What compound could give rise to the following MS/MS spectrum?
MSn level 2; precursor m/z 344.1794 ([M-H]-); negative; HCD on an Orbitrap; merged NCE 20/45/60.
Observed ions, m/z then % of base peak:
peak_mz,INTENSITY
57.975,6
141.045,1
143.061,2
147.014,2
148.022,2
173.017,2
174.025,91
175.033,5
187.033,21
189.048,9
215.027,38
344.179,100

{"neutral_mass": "345.1875", "precursor_ion": "C19H26N3OS-", "fragments": "215.027 C11H7N2OS-, 189.048 C10H9N2S-, 187.033 C10H7N2S-, 174.025 C9H6N2S-, 57.975 CNS-", "formula": "C19H27N3OS", "rdbe": "8", "groups": "amide; thioether; benzene ring; imidazole", "smiles": "CC(C)(C)CC(C)(C)NC(=O)CSc1ncc(-c2ccccc2)[nH]1"}
